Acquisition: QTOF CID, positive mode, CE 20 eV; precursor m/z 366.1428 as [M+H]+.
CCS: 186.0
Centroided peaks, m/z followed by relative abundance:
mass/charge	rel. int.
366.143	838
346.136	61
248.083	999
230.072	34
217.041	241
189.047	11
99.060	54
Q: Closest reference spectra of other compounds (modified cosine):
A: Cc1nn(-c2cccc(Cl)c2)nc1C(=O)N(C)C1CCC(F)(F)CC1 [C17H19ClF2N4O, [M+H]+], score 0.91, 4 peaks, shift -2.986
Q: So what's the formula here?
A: C18H18F3N3O2
Q: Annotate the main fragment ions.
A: 346.136 C18H18F2N3O2+, 248.083 C12H11FN3O2+, 230.072 C12H9FN3O+, 217.041 C11H6FN2O2+, 99.060 C6H8F+
Q: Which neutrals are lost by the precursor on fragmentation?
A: FH (hydrogen fluoride) to 346.136
Q: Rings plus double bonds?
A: 10
Q: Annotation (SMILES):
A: CN(C(=O)c1ccc(=O)n(-c2ccccc2F)n1)C1CCC(F)(F)CC1
